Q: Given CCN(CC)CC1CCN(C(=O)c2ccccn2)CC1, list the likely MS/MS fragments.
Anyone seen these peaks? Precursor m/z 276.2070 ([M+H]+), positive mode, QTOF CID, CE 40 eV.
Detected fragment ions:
# MZ|Int.|assignment
203.1188|15|C12H15N2O+
135.0555|6|C7H7N2O+
106.0290|52|C6H4NO+
86.0963|5|C5H12N+
81.0696|2|C6H9+
78.0338|100|C5H4N+
Collision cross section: 160.1
